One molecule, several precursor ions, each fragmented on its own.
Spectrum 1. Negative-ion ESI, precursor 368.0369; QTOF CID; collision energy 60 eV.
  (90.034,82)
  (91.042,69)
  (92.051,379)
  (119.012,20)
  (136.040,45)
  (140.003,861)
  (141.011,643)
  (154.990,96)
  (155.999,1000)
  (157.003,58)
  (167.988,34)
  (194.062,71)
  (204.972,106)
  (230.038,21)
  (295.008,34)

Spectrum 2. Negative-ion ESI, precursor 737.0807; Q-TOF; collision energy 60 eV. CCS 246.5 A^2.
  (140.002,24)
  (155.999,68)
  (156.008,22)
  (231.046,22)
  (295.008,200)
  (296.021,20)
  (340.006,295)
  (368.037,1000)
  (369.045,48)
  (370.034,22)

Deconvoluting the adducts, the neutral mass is 369.0442 from 368.0369 as [M-H]-; 369.0440 from 737.0807 as [2M-H]-.
Formula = C16H16ClNO5S
Fragments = from the [M-H]- precursor, 204.972 C7H6ClO3S-; 141.011 C7H6ClO-; 136.040 C7H6NO2-; 92.051 C6H6N-; 90.034 C6H4N-
Name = 3-(5-chloro-2-ethoxy-4-methylbenzenesulfonamido)benzoic acid
Smiles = CCOc1cc(C)c(Cl)cc1S(=O)(=O)Nc1cccc(C(=O)O)c1
